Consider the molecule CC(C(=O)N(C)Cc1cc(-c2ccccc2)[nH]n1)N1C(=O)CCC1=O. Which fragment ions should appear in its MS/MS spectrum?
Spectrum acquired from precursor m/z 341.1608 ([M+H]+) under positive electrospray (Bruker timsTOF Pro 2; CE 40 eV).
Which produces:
126.055 33 C6H8NO2+
128.063 13
129.070 18
157.077 100 C10H9N2+
